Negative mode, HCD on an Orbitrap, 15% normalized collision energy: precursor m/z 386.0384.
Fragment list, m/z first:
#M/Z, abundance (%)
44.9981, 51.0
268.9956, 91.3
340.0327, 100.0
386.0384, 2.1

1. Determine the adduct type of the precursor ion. [M+HCOO]-
2. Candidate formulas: C14H13ClFN3O2S (+0.3 ppm), C12H7ClF3N7 (-0.5 ppm), C12H12FN5O2S2 (-4.2 ppm); 55 CHNOPSFCl formulas within 5 ppm
3. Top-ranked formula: C14H13ClFN3O2S
4. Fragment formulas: 340.0327 C14H12ClFN3O2S-, 268.9956 C11H7ClFN2OS-
5. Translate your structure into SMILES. CCNC(=O)c1nc(C(=O)NCc2ccc(F)c(Cl)c2)cs1
